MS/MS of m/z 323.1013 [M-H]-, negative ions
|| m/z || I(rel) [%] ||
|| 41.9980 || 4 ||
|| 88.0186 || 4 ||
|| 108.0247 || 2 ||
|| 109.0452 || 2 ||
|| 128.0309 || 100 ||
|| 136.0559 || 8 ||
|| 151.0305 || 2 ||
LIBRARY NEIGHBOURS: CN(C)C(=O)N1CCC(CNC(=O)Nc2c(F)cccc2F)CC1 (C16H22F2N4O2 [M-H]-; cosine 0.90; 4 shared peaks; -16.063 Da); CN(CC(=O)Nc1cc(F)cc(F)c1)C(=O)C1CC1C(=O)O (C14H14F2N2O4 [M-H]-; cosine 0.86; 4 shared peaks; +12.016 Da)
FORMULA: C16H15F3N2O2
DIAGNOSTIC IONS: 41.9980 = cyanate
SMILES: COC(CNC(=O)Nc1c(F)cccc1F)c1cccc(F)c1
INSTRUMENT: Orbitrap ID-X
COLLISION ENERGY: NCE 60
